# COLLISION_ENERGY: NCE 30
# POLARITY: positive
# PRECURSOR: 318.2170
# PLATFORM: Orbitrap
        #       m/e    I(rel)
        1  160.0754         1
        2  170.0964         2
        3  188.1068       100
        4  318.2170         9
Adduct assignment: [M+H]+
Neutral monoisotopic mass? 317.2103
Best-fit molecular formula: C18H27N3O2
Assign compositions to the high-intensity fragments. 188.1068 C12H14NO+
Structure, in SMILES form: C1C(CNC(=O)c2ccccc2N2CCCCC2)OCCN1C
